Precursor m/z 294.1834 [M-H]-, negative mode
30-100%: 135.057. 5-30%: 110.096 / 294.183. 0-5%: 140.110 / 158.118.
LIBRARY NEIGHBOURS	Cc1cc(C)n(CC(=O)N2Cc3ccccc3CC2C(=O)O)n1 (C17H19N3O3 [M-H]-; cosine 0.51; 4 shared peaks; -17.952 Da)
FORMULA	C15H25N3O3
PRECURSOR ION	C15H24N3O3-
FRAGMENTS	158.118 C8H16NO2-, 140.110 C8H14NO-, 135.057 C7H7N2O-, 110.096 C7H12N-
SMILES	CC1(C)CN(C(=O)NCC2(CC#N)CC2)CC(CCO)O1
NAME	N-{[1-(cyanomethyl)cyclopropyl]methyl}-6-(2-hydroxyethyl)-2,2-dimethylmorpholine-4-carboxamide
INSTRUMENT	Bruker timsTOF Pro 2
COLLISION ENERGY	20 eV
CCS	173.9
